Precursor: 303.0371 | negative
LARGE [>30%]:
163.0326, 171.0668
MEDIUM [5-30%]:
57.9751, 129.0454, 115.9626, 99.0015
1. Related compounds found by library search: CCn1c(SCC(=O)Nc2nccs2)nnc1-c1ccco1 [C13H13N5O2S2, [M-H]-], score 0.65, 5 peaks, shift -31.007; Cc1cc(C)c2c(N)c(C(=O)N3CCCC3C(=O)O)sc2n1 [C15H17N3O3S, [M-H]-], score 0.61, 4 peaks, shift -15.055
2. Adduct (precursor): [M-H]-
3. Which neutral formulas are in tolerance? C11H16Cl2F2O3 (-0.3 ppm), C13H12N4OS2 (-2.9 ppm), C13H9FN4O2S (+4.4 ppm); 35 CHNOPSFCl formulas within 5 ppm
4. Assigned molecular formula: C13H12N4OS2
5. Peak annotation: 163.0326 C8H7N2S-; 129.0454 C8H5N2-; 99.0015 C3H3N2S-; 57.9751 CNS-
6. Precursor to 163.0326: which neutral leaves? C5H4N2OS
7. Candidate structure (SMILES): Cc1cc(C)c(C#N)c(SCC(=O)Nc2nccs2)n1
8. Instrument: Orbitrap ID-X
9. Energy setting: NCE 60
